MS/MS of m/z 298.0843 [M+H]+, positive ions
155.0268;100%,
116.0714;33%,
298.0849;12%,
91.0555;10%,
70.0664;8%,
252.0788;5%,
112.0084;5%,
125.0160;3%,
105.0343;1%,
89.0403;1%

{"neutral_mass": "297.0768", "candidate_formulas": "C9H13F2N3O6 (-0.7 ppm), C14H16ClNO4 (+0.8 ppm), C9H17Cl2N5O2 (+3.7 ppm), C7H10F3N7O3 (-9.1 ppm); 46 CHNOPSFCl formulas within 10 ppm", "formula": "C14H16ClNO4", "fragments": "252.0788 C13H15ClNO2+; 155.0268 C8H8ClO+; 116.0714 C5H10NO2+; 91.0555 C7H7+; 70.0664 C4H8N+", "diagnostic_ions": "125.0160 = chlorobenzyl, 91.0555 = benzyl/tropylium, 70.0664 = pyrrolinium (proline/pyrrolidine immonium)", "smiles": "OC(=O)C1CCCN1C(=O)Cc1ccc(OC)cc1Cl", "instrument": "Bruker timsTOF Pro 2", "collision_energy": "20/40/60 eV combined", "ccs": "164.4"}
